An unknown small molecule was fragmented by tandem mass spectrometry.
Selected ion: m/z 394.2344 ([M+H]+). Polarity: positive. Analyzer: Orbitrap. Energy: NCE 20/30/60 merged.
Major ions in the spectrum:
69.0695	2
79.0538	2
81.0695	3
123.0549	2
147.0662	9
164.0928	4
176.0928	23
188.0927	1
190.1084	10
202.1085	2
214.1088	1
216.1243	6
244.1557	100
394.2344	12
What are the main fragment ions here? 244.1557 C13H18N5+; 190.1084 C9H12N5+; 176.0928 C8H10N5+
Which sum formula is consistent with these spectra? C21H27N7O
Compute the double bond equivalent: 12
Which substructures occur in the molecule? aniline nitrogen; piperidine; pyrazole; pyrimidine
Inferred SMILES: Cc1nc(N2CCC(COc3cc(C4CCC4)ncn3)CC2)c2cnn(C)c2n1
